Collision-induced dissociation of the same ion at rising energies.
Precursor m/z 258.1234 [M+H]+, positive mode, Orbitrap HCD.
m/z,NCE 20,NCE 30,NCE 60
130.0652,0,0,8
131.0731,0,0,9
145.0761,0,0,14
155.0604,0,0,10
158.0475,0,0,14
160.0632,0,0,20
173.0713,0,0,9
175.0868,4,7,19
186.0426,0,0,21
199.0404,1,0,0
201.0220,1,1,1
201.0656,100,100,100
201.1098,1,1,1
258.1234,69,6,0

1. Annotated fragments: 201.0656 C11H9N2O2+; 186.0426 C10H6N2O2+; 175.0868 C10H11N2O+; 160.0632 C9H8N2O+; 158.0475 C9H6N2O+; 155.0604 C10H7N2+; 145.0761 C9H9N2+
2. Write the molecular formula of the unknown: C14H15N3O2
3. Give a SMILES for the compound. Cn1c(=O)ccc2ccc(NC(=O)NC3CC3)cc21
